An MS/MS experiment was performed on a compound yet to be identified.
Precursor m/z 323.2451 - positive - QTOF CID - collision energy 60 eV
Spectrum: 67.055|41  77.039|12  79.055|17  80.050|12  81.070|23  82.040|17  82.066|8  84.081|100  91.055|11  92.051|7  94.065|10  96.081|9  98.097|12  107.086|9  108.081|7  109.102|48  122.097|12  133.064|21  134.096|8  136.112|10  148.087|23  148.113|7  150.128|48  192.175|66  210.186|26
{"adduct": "[M+H]+", "neutral_mass": "322.2369", "precursor_ion": "C17H31N4O2+", "formula": "C17H30N4O2", "groups": "alcohol, methoxy, tertiary amine, piperidine", "smiles": "COCc1n[nH]c(C2CCCCN2CC2(O)CCC(C)CC2)n1"}
